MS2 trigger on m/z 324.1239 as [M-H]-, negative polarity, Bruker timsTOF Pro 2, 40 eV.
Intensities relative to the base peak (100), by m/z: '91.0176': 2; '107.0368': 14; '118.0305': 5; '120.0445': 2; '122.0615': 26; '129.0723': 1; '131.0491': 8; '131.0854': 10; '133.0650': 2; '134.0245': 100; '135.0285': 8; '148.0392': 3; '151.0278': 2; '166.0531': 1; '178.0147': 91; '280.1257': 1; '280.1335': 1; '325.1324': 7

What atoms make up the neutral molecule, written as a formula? C19H19NO4. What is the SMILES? COc1cc(NC(=O)C2(c3cccc(C)c3)CC2)ccc1C(=O)O.
